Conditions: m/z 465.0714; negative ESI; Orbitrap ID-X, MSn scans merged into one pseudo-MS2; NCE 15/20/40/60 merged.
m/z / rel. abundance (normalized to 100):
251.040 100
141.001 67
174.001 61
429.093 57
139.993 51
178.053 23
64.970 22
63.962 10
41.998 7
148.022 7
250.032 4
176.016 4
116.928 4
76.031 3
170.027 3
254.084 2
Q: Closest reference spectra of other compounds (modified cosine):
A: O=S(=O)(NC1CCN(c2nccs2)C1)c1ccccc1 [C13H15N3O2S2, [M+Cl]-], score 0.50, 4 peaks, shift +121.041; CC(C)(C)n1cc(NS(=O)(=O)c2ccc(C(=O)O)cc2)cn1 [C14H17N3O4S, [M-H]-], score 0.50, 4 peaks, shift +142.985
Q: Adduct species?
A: [M+Cl]-
Q: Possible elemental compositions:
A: C21H22N2O4S2 (-0.2 ppm), C17H26F3O3PS2 (+1.6 ppm), C12H21F6N4O2PS (-1.6 ppm), C18H15FN6O6 (-4.0 ppm); 148 CHNOPSFCl formulas within 5 ppm
Q: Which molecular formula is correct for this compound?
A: C21H22N2O4S2
Q: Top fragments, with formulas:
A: 429.093 C21H21N2O4S2-, 141.001 C6H5O2S-, 64.970 HO2S-, 63.962 O2S-, 41.998 CNO-
Q: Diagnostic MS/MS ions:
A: 41.998 = cyanate
Q: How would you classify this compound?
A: Benzenoids > Benzene and substituted derivatives > Benzenesulfonamides
Q: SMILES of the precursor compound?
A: CN(CC1CCCO1)S(=O)(=O)c1ccc(C(=O)Nc2ccc3sccc3c2)cc1
